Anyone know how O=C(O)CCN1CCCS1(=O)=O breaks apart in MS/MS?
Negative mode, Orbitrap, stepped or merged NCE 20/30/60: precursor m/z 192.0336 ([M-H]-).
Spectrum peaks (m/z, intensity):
(63.962 13),(64.970 55),(91.981 20),(120.012 100),(192.033 8)
